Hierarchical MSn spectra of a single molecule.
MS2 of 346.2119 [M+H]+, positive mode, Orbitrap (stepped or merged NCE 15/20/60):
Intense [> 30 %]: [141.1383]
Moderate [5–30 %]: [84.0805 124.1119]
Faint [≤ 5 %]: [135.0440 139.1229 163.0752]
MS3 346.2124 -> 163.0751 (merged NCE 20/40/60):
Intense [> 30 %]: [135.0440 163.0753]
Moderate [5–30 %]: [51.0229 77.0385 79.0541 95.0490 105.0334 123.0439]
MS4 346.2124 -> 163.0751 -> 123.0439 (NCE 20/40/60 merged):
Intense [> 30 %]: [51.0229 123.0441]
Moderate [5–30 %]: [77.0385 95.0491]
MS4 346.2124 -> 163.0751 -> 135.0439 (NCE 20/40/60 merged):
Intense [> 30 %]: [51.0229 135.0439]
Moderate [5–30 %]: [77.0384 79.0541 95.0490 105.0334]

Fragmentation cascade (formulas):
C19H28N3O3+ -(C9H17N3O)-> C10H11O2+ -(C3H4)-> C7H7O2+
C19H28N3O3+ -(C9H17N3O)-> C10H11O2+ -(C2H4)-> C8H7O2+
Formula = C19H27N3O3
Smiles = CC1CN2CCCC2CN1C(=O)NCc1ccc2c(c1)OCCCO2
